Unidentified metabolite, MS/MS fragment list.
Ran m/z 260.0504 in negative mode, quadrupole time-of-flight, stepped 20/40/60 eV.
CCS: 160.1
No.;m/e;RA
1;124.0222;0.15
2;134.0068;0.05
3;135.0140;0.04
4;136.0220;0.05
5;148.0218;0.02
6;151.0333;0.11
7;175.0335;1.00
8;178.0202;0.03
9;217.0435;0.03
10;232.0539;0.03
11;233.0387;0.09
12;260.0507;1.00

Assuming [M-H]-, subtracting the adduct gives 260.0504 + 1.0073 = 261.0577 Da for the neutral.
How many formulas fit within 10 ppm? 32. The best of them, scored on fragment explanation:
C6H10F3N3O5 +1.6 ppm, 100%
C12H11N3O2S +1.8 ppm, 100%
C9H12FN3O3S -2.5 ppm, 98%
C9H9F2N3O4 +6.0 ppm, 97%
Tie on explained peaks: C12H11N3O2S vs C6H10F3N3O5. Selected C12H11N3O2S at +1.8 ppm, RDBE 9.
Main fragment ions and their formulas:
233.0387 C11H9N2O2S-, loss of hydrogen cyanide (CHN)
175.0335 C9H7N2S-, loss of C3H3NO2
151.0333 C7H7N2S-, loss of C5H3NO2
136.0220 C7H6NS-, loss of C5H4N2O2
135.0140 C7H5NS-, loss of C5H5N2O2
134.0068 C7H4NS-, loss of C5H6N2O2
124.0222 C6H6NS-, loss of C6H4N2O2
Note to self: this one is Cc1cc(C(=O)Nc2sc(C)c(C)c2C#N)on1, C12H11N3O2S.
